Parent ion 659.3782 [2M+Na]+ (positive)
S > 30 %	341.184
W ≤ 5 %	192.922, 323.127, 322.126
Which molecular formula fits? C18H26N2O3. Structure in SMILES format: CCOC(=O)N1CCC(NC(=O)c2ccc(C(C)C)cc2)CC1. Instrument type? Bruker timsTOF Pro 2. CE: stepped 20/40/60 eV. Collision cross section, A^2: 238.3.
